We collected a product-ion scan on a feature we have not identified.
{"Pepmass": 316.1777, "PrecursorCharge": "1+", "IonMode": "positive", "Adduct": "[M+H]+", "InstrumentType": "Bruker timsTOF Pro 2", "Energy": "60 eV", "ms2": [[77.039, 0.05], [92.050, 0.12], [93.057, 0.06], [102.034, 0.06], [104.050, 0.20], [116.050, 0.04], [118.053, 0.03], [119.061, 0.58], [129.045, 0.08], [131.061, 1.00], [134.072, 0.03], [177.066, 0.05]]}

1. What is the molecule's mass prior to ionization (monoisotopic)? 315.1695
2. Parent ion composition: C16H22N5O2+
3. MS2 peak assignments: 116.050 C8H6N+, 104.050 C7H6N+, 102.034 C7H4N+, 93.057 C6H7N+, 92.050 C6H6N+, 77.039 C6H5+
4. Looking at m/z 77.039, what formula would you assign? C6H5+
5. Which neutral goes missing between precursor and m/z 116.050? C8H16N4O2
6. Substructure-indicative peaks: 77.039 = phenyl
7. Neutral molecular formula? C16H21N5O2
8. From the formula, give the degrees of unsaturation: 9
9. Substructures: amide, benzene ring
10. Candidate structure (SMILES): CCn1nnnc1-c1cccc(NC(=O)COC2CCCC2)c1
11. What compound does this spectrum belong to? 2-(cyclopentyloxy)-N-[3-(1-ethyl-1H-1,2,3,4-tetrazol-5-yl)phenyl]acetamide
